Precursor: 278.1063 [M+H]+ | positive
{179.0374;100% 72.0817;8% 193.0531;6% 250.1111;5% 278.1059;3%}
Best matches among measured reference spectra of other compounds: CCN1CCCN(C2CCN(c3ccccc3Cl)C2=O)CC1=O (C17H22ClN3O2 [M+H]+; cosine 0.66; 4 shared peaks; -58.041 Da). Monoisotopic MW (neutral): 277.0982. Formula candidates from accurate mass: C11H19NO5S (+2.3 ppm), C14H16ClN3O (+3.0 ppm), C8H18ClF2N3O3 (-5.2 ppm); 26 CHNOPSFCl formulas within 10 ppm. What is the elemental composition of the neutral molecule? C14H16ClN3O. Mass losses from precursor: CO (carbon monoxide) to 250.1111. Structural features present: lactam, aniline nitrogen, nitrile, benzene ring, aryl chloride. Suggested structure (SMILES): CCN1CCCN(c2ccc(C#N)c(Cl)c2)CC1=O. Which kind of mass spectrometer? Bruker timsTOF Pro 2. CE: 20 eV. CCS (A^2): 169.9.
